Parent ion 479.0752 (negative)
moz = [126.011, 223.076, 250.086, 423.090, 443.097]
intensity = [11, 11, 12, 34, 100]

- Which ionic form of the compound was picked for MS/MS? [M+Cl]-
- Candidate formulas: C19H20F3N2O5P (-0.9 ppm), C23H19ClF2N2O3 (+1.3 ppm), C12H27ClF2N4O5S2 (-4.8 ppm); 171 CHNOPSFCl formulas within 5 ppm
- Identify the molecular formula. C23H19ClF2N2O3
- Losses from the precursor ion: ClH (hydrogen chloride) to 443.097
- Please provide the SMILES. O=C(Nc1ccc(Cl)cc1)C1CN(C(=O)c2cccc(-c3ccco3)c2)CC(F)(F)C1
- Which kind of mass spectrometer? Orbitrap ID-X, MSn scans merged into one pseudo-MS2
- Energy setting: NCE 15/20/40/60 merged
